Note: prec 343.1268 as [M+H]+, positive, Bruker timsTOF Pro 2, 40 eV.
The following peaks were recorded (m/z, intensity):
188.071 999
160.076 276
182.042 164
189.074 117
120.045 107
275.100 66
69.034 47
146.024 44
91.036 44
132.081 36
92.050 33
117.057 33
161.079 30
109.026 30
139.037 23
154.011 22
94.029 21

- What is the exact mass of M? 342.1191
- Annotated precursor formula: C16H18F3N2O3+
- Annotated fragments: 188.071 C11H10NO2+; 182.042 C6H7F3NO2+; 160.076 C10H10NO+
- The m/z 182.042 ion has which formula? C6H7F3NO2+
- Product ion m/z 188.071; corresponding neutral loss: C5H8F3NO
- Molecular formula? C16H17F3N2O3
- Degrees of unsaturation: 8
- Detected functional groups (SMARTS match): amide, alcohol, benzene ring, pyrrolidine, trifluoromethyl
- Structure, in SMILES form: O=C(Nc1cccc(C(=O)N2CCC(O)(C(F)(F)F)C2)c1)C1CC1
